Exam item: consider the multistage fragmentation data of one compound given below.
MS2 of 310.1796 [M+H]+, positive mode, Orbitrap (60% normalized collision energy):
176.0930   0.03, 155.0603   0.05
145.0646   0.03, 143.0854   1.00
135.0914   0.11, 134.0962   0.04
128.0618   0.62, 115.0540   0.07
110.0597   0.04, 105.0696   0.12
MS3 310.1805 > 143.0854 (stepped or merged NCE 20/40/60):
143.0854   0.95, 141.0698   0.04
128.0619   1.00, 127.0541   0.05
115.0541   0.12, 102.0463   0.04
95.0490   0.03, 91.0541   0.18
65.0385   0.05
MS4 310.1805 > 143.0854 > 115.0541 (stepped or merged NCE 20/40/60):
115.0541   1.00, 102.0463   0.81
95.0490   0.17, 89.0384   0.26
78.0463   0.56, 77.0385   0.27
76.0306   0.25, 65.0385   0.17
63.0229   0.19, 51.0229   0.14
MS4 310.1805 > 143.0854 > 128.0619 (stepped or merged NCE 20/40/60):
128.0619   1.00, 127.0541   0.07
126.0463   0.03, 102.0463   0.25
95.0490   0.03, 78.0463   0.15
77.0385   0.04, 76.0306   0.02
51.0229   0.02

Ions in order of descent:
C20H24NO2+ -(C9H13NO2)-> C11H11+ -(C2H4)-> C9H7+
C20H24NO2+ -(C9H13NO2)-> C11H11+ -(CH3)-> C10H8+
1. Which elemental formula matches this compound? C20H23NO2
2. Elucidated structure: Cc1cccc(CC(=O)NCC2(O)CCc3ccccc3C2)c1
